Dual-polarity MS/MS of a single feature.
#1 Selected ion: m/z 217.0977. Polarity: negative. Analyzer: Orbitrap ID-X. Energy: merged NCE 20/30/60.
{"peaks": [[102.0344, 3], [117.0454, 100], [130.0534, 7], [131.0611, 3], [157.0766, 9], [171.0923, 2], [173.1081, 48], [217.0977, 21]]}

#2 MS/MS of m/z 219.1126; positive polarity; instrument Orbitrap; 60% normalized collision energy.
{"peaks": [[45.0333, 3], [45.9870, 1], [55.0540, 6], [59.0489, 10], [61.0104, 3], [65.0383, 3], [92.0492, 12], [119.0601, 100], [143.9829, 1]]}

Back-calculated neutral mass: 218.1050 from 217.0977 as [M-H]-; 218.1053 from 219.1126 as [M+H]+.
FORMULA: C12H14N2O2
FRAGMENTS: from the [M-H]- precursor, 173.1081 C11H13N2-; 157.0766 C10H9N2-; 130.0534 C8H6N2-; 117.0454 C7H5N2-; 102.0344 C7H4N-
SMILES: C(C)(C)C(C(=O)O)n1cnc2ccccc21
